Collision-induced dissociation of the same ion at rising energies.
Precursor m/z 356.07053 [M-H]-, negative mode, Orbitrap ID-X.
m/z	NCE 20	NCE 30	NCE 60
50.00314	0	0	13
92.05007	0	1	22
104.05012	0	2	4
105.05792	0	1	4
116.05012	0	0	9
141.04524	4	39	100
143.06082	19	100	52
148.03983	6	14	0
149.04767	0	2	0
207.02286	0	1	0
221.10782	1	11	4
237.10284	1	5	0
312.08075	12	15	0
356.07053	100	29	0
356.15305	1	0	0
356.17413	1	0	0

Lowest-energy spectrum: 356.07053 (C17H14N3O4S-) on top. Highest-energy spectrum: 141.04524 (C9H5N2-) on top.
fragments	312.08075 C16H14N3O2S-, 148.03983 C8H6NO2-, 143.06082 C9H7N2-, 141.04524 C9H5N2-, 92.05007 C6H6N-, 50.00314 C3N-
formula	C17H15N3O4S
smiles	Cc1cc(NS(=O)(=O)c2cnn(-c3ccccc3)c2)cc(C(=O)O)c1
